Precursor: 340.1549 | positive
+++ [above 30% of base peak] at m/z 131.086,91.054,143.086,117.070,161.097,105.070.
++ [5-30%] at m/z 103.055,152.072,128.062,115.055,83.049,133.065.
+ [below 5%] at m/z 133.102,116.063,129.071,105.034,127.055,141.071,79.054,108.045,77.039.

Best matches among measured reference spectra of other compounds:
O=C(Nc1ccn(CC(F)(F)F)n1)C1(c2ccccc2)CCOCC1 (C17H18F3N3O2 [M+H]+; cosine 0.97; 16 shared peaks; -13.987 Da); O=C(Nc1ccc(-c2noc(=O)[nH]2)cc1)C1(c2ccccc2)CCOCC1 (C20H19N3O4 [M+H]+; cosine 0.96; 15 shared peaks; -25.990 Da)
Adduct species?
[M+H]+
Formulas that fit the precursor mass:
C20H21NO4 (+1.7 ppm), C13H18F5N5 (-1.8 ppm), C14H23F2NO6 (-5.1 ppm), C14H30NO2PS2 (+6.1 ppm), C17H25NO4S (-8.3 ppm); 46 CHNOPSFCl formulas within 10 ppm
Provide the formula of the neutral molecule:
C20H21NO4
Annotated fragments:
161.097 C11H13O+, 143.086 C11H11+, 131.086 C10H11+, 117.070 C9H9+, 91.054 C7H7+
Best-matching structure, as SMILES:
O=C(Nc1cccc2c1OCCO2)C1(c2ccccc2)CCOCC1
Instrument:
Bruker timsTOF Pro 2
Collision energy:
40 eV
CCS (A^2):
175.2
